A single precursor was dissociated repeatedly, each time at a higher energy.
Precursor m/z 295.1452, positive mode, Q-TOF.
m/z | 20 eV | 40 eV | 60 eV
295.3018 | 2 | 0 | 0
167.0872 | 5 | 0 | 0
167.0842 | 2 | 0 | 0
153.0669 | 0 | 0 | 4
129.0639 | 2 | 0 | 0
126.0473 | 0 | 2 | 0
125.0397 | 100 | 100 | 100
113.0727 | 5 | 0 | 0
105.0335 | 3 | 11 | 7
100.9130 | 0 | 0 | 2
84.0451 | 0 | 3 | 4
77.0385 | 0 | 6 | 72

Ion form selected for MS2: [M+H]+
Major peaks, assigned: 125.0397 C7H6FO+; 105.0335 C7H5O+; 77.0385 C6H5+
Which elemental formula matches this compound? C15H19FN2O3
Resolved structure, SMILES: CC(C)Oc1ccc(CNC(=O)C2CCC(=O)N2)cc1F
